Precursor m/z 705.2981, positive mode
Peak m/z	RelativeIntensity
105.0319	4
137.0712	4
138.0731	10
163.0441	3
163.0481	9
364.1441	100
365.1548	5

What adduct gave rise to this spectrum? [2M+Na]+. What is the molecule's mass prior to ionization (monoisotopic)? 341.1540. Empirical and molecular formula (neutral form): C19H20FN3O2. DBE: 11. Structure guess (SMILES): O=C(NC1CCCNC1=O)NC(c1ccccc1)c1cccc(F)c1. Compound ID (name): 1-[(3-fluorophenyl)(phenyl)methyl]-3-(2-oxopiperidin-3-yl)urea. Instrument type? Bruker timsTOF Pro 2. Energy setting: 60 eV. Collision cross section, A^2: 260.3.
